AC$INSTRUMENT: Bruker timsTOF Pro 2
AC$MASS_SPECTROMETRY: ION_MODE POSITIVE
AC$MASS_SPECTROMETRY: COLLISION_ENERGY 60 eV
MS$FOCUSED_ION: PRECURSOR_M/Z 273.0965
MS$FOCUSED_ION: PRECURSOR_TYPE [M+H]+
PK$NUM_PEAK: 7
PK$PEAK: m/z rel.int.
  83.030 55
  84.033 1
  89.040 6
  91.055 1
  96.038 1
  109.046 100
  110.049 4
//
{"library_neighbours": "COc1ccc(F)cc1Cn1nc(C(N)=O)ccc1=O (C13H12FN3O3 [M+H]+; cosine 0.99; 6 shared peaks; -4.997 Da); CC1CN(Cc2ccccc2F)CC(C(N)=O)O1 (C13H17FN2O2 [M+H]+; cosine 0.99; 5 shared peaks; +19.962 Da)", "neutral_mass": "272.0885", "candidate_formulas": "C8H12F4N4O2 (-1.5 ppm), C11H11F3N4O (+2.7 ppm), C9H16F3N2O2P (-3.4 ppm); 32 CHNOPSFCl formulas within 10 ppm", "formula": "C11H11F3N4O", "precursor_ion": "C11H12F3N4O+", "rdbe": "7", "smiles": "COc1ccc(F)cc1CNc1nnc(C(F)F)[nH]1"}
